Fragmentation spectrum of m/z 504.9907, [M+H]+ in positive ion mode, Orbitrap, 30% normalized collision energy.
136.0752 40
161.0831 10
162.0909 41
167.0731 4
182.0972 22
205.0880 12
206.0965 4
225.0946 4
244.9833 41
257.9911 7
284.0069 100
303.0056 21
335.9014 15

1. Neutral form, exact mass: 503.9848
2. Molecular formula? C22H19Br2FN2O
3. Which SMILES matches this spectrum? COc1cccc(NCC(F)Cn2c3ccc(Br)cc3c3cc(Br)ccc32)c1
4. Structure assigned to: P7C3-A20
